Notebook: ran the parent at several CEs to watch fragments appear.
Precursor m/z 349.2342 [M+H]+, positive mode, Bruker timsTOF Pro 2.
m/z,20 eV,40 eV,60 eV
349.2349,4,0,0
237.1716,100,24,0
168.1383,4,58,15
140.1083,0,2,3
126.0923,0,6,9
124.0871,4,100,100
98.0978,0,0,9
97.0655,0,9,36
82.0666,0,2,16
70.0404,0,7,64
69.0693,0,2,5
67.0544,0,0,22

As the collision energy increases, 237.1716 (C12H21N4O+) gives way to 124.0871 (C6H10N3+) as the dominant ion.
Q: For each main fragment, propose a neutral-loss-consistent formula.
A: 237.1716 C12H21N4O+; 168.1383 C10H18NO+; 124.0871 C6H10N3+; 97.0655 C6H9O+; 82.0666 C5H8N+; 70.0404 C2H4N3+; 67.0544 C5H7+
Q: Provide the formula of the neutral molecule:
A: C17H28N6O2
Q: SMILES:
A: CC(CCn1cncn1)NC(c1nc(C(C)C)no1)C1CCOCC1
Q: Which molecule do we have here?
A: [(oxan-4-yl)[3-(propan-2-yl)-1,2,4-oxadiazol-5-yl]methyl][4-(1H-1,2,4-triazol-1-yl)butan-2-yl]amine
